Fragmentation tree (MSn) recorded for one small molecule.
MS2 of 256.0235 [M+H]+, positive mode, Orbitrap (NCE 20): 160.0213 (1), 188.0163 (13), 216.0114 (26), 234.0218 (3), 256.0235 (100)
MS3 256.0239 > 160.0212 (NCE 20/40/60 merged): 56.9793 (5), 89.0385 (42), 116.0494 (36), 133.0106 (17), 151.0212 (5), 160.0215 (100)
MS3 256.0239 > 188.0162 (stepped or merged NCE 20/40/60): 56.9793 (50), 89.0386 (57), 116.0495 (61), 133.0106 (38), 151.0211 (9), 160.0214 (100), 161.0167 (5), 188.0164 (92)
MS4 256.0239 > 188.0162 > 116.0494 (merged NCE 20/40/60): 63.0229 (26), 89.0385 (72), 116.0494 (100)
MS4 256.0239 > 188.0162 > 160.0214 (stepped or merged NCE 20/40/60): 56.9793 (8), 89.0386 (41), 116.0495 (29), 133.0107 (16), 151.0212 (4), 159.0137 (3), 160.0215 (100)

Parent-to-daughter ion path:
C11H8F2NO2S+ -(C2H2F2O2)-> C9H6NS+
C11H8F2NO2S+ -(CH2F2O)-> C10H6NOS+ -(CO)-> C9H6NS+
Molecular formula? C11H7F2NO2S
Predicted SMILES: O=C(O)c1sc(-c2ccccc2)nc1C(F)F
